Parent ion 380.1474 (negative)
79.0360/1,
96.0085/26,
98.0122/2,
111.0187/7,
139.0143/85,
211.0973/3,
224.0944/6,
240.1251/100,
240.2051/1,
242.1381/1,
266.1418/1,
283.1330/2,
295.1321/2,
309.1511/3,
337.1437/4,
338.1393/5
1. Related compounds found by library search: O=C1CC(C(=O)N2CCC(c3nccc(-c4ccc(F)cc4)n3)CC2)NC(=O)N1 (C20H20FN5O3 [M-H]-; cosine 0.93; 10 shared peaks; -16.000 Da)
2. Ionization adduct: [M-H]-
3. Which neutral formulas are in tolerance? C18H19N7O3 (-0.7 ppm), C13H27F4N3OS2 (+4.0 ppm), C16H26F3N3S2 (+7.0 ppm); 88 CHNOPSFCl formulas within 10 ppm
4. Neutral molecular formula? C18H19N7O3
5. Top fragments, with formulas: 338.1393 C16H16N7O2-, 337.1437 C17H17N6O2-, 240.1251 C13H14N5-, 224.0944 C12H10N5-, 139.0143 C5H3N2O3-, 111.0187 C4H3N2O2-, 96.0085 C4H2NO2-
6. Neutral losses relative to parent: CHNO (isocyanic acid) to 337.1437
7. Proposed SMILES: C1(=O)CC(C(=O)N2CCC(c3nccc(-c4cncnc4)n3)CC2)NC(=O)N1
8. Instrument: Bruker timsTOF Pro 2
9. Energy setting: 40 eV
10. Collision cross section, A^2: 203.5
